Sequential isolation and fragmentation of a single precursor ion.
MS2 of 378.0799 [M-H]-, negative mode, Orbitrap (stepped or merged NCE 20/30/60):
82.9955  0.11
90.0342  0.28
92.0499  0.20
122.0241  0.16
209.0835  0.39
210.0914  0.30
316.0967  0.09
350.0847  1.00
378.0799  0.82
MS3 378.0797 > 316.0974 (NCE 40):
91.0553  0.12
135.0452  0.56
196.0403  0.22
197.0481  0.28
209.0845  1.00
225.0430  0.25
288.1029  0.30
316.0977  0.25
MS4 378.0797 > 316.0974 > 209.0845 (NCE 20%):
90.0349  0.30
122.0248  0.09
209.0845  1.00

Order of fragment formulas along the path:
C21H16NO4S- -(CH2OS)-> C20H14NO3- -(C6H3O2)-> C14H11NO-
1. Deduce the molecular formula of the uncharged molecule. C21H17NO4S
2. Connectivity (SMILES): Cc1ccc(C(=O)Nc2cccc(C(=O)OCC(=O)c3cccs3)c2)cc1
3. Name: 2-oxo-2-(2-thienyl)ethyl 3-[(4-methylbenzoyl)amino]benzoate
